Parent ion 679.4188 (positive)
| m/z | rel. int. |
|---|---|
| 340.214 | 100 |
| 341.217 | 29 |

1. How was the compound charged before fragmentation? [2M+H]+
2. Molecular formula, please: C19H25N5O
3. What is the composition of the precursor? C38H51N10O2+
4. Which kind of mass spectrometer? Bruker timsTOF Pro 2
5. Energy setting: 20 eV
6. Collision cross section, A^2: 260.8
